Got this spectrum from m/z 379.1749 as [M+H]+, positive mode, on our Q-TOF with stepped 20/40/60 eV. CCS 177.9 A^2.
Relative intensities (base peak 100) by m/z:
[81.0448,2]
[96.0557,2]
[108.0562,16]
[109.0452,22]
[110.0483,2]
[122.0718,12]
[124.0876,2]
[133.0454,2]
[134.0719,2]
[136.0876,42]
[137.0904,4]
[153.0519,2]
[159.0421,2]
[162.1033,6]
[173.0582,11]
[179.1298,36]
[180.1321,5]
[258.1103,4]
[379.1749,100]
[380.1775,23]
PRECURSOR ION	C19H22F3N4O+
FRAGMENTS	258.1103 C13H15F3NO+; 173.0582 C9H8F3+; 122.0718 C6H8N3+; 108.0562 C5H6N3+
FORMULA	C19H21F3N4O
RDBE	10
SMILES	O=C(CC(c1ccccc1)C(F)(F)F)N1CCCN(c2cccnn2)CC1
